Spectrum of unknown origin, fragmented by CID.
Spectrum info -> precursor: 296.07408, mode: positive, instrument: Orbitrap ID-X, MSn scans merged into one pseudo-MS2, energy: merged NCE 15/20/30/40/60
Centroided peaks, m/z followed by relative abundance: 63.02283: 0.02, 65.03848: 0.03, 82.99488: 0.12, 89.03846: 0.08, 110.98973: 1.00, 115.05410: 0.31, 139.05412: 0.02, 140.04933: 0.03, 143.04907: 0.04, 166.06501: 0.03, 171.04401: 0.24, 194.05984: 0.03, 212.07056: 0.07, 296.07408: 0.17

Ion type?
[M+H-H2O]+
What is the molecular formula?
C17H15NO3S
Does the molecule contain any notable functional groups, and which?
amide; alcohol; benzene ring; furan; thiophene
Which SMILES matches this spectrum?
O=C(NCC(O)c1ccc(-c2ccco2)cc1)c1cccs1
